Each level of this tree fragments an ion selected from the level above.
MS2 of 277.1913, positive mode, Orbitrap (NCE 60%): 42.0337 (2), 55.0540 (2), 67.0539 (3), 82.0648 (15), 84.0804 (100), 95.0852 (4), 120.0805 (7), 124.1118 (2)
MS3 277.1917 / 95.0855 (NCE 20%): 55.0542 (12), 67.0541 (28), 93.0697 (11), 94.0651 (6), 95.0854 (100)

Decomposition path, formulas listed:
C16H25N2O2+, minus C9H14N2O2 gives C7H11+
Q: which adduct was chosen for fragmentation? [M+H]+. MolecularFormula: C16H24N2O2. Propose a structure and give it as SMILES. Cc1ccccc1NC(=O)CN1CCCC1CC(C)O.
